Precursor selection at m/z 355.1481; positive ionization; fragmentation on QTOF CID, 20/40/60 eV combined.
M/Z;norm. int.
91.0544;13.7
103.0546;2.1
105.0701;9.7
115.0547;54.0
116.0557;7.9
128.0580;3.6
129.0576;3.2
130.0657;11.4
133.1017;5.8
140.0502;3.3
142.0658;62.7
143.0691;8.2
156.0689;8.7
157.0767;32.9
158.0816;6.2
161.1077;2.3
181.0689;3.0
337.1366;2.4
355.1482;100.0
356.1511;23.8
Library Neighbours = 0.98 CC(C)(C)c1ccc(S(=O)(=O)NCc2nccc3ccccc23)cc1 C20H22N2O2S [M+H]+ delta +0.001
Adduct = [M+H]+
Neutral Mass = 354.1402
Candidate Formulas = C15H25F3N2S2 (-0.9 ppm), C18H16F2N6 (+1.1 ppm), C20H22N2O2S (+1.8 ppm), C17H26ClF3S (+3.5 ppm), C13H25ClFN4O2P (+5.8 ppm); 80 CHNOPSFCl formulas within 10 ppm
Formula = C20H22N2O2S
Smiles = CCC(C)c1ccc(S(=O)(=O)NCc2nccc3ccccc23)cc1
